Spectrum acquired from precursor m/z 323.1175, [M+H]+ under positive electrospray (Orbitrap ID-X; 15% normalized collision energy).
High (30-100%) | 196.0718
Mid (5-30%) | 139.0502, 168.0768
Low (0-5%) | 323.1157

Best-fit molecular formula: C14H18N4O3S
Top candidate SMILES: COc1nn(C)cc1C(=O)NCC(=O)NCCc1cccs1
